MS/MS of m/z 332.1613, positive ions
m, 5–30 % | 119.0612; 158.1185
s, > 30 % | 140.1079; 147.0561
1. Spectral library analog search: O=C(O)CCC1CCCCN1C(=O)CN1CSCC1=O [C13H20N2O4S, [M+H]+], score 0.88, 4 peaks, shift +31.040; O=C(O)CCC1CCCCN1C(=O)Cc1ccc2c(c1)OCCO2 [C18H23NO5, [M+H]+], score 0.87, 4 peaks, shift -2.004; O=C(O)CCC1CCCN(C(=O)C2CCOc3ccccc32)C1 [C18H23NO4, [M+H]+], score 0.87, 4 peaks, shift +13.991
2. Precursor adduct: [M+H]+
3. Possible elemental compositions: C18H17N7 (-1.6 ppm), C13H28F2NO2PS (-1.9 ppm), C17H21N3O4 (+2.5 ppm); 44 CHNOPSFCl formulas within 10 ppm
4. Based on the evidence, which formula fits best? C17H21N3O4
5. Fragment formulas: 158.1185 C8H16NO2+; 147.0561 C8H7N2O+; 140.1079 C8H14NO+; 119.0612 C7H7N2+
6. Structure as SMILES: C1CCN(C(=O)Cn2c(=O)[nH]c3ccccc32)C(CCC(=O)O)C1
7. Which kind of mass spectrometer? Bruker timsTOF Pro 2
8. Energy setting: 40 eV
9. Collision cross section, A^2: 175.3
